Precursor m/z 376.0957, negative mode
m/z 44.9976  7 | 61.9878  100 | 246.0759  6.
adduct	[M+HCOO]-
neutral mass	331.0975
candidate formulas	C18H18ClNO3 (-0.1 ppm), C10H22ClN3O5S (+1.9 ppm), C16H14FN3O4 (+2.0 ppm), C11H18ClN7OS (-2.1 ppm), C16H17N3O3S (-4.7 ppm); 33 CHNOPSFCl formulas within 5 ppm
formula	C18H18ClNO3
fragments	44.9976 CHO2-
rdbe	10
instrument	Orbitrap ID-X
collision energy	NCE 20%
